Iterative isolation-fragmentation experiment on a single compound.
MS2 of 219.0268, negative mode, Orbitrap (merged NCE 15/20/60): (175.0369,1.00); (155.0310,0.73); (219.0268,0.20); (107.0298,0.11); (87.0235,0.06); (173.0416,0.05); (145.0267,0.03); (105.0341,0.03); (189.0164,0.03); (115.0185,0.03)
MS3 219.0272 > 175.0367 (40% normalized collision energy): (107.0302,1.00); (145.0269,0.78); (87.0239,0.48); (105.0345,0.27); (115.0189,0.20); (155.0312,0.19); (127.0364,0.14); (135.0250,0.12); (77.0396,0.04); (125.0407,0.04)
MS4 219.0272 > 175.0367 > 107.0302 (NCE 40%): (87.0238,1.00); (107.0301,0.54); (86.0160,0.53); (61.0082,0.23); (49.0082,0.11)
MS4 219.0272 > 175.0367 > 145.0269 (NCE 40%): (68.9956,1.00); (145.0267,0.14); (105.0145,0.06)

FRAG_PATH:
C9H6F3O3- -(CO2)-> C8H6F3O- -(CH2F2O)-> C7H4F-
C9H6F3O3- -(CO2)-> C8H6F3O- -(CH2O)-> C7H4F3-
What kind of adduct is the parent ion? [M-H]-
Elemental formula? C9H7F3O3
Predicted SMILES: c1ccc(C(F)(F)F)cc1C(O)C(=O)O
Compound: 3-(Trifluoromethyl)mandelic acid
